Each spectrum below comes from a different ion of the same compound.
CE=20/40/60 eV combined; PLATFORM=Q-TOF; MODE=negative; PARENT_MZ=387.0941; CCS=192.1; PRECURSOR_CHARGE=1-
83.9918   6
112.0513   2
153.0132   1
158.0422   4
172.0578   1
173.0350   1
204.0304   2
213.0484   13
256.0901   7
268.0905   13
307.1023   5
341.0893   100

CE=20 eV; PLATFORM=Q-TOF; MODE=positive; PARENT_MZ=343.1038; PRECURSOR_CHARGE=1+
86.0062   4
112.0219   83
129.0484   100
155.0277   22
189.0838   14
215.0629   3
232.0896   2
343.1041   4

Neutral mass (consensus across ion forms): 342.0959 from 387.0941 as [M+HCOO]-; 342.0965 from 343.1038 as [M+H]+
- Anyone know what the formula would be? C14H16F2N4O2S
- Fragment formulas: from the [M+H]+ precursor, 189.0838 C8H11F2N2O+; 155.0277 C6H7N2OS+; 129.0484 C5H9N2S+; 112.0219 C5H6NS+; 86.0062 C3H4NS+
- Structure, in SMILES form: c1(C(C)NC(=O)NCc2ccnc(OCC(F)F)c2)nccs1
